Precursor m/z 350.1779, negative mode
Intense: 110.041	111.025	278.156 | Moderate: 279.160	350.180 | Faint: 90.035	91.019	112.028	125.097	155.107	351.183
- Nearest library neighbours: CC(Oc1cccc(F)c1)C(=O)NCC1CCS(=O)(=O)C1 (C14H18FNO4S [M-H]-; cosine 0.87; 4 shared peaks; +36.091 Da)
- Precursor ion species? [M-H]-
- Which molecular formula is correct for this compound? C19H26FNO4
- Which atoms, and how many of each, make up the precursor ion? C19H25FNO4-
- What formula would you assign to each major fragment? 278.156 C16H21FNO2-, 125.097 C8H13O-, 111.025 C6H4FO-
- Suggested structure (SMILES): CC(Oc1cccc(F)c1)C(=O)NCC1CCC2(CCOCC2)C1O
- State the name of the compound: rac-2-(3-fluorophenoxy)-N-{[(1R,2S)-1-hydroxy-8-oxaspiro[4.5]decan-2-yl]methyl}propanamide
- MS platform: Bruker timsTOF Pro 2
- CE: stepped 20/40/60 eV
- CCS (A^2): 182.1
